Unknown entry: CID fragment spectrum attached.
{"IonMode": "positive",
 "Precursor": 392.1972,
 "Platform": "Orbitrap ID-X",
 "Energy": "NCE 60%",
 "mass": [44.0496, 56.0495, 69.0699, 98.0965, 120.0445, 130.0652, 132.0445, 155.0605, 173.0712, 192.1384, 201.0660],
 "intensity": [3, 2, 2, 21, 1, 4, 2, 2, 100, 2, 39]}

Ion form [M+H]+; neutral M computed as 392.1972 - 1.0073 = 391.1899.
Within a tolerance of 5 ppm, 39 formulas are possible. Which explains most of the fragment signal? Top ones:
C23H25N3O3 +0.8 ppm, 100%
C20H26FN3O4 -2.1 ppm, 100%
C18H26ClN7O +3.0 ppm, 100%
C17H26N7O2P +3.5 ppm, 100%
C16H22FN9O2 +4.8 ppm, 100%
Tied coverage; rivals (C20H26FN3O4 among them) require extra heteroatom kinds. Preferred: C23H25N3O3, +0.8 ppm, RDBE 13.
Peak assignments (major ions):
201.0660 C11H9N2O2+, loss of C12H17NO
173.0712 C10H9N2O+, loss of C13H17NO2
98.0965 C6H12N+, loss of C17H14N2O3
Substructure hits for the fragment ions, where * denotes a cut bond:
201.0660 *C(=O)CCc1nc2ccccc2c(=O)[nH]1
173.0712 *CCc1nc2ccccc2c(=O)[nH]1
98.0965 *CC1CCN(*)CC1
Record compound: 2-{3-oxo-3-[4-(phenoxymethyl)piperidin-1-yl]propyl}-3,4-dihydroquinazolin-4-one [C23H25N3O3] O=C(CCc1nc2ccccc2c(=O)[nH]1)N1CCC(COc2ccccc2)CC1
